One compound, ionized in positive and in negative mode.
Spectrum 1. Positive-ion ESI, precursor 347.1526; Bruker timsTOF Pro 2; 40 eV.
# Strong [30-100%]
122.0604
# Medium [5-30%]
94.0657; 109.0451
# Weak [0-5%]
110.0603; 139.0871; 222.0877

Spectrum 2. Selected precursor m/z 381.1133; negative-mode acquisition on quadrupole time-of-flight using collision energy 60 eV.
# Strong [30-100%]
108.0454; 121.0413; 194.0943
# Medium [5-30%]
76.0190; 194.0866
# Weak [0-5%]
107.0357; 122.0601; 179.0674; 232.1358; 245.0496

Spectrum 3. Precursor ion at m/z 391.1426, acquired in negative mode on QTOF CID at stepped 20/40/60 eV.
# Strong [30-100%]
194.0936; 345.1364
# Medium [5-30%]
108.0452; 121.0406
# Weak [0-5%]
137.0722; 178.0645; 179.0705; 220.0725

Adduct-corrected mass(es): 346.1453 from 347.1526 as [M+H]+; 346.1439 from 381.1133 as [M+Cl]-; 346.1444 from 391.1426 as [M+HCOO]-.
Q: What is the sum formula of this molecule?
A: C17H19FN4O3
Q: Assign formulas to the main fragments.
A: from the [M+Cl]- precursor, 108.0454 C6H6NO-; 76.0190 C5H2N-
Q: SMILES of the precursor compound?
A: COc1ccc(CNC(=O)CNC(=O)NCc2ccc(F)cc2)cn1
